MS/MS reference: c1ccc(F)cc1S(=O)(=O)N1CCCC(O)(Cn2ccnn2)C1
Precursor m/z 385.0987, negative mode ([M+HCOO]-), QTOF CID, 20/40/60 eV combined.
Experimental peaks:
68.024 | 24 C2H2N3- / 95.030 | 53 C6H4F- / 111.024 | 71 / 157.984 | 11
158.992 | 69 / 160.077 | 4 / 174.988 | 9 / 293.075 | 9
339.086 | 15 / 339.094 | 100 C14H16FN4O3S- / 340.026 | 3 / 385.097 | 33
Ion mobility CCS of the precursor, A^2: 178.5
